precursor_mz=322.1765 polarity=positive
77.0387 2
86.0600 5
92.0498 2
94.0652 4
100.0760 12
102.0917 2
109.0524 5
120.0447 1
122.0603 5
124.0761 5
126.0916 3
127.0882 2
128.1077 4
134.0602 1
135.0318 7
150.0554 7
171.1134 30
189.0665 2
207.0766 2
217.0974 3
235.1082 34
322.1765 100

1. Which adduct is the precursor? [M+H]+
2. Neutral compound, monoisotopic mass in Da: 321.1689
3. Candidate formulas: C16H23N3O4 (+1.1 ppm), C13H24FN3O5 (-2.4 ppm), C14H28NO5P (-4.0 ppm); 25 CHNOPSFCl formulas within 10 ppm
4. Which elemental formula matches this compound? C16H23N3O4
5. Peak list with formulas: 235.1082 C12H15N2O3+, 171.1134 C8H15N2O2+, 100.0760 C5H10NO+
6. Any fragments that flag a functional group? 100.0760 = methylene-morpholinium
7. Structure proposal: C(CCNC(=O)C(=O)Nc1ccccc1OC)N1CCOCC1
8. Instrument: Bruker timsTOF Pro 2
9. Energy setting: stepped 20/40/60 eV
10. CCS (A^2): 178.8
